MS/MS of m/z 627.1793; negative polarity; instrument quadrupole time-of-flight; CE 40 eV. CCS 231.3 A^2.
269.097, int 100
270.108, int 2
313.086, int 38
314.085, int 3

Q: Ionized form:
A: [2M-H]-
Q: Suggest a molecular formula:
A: C13H18N2O5S
Q: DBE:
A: 6
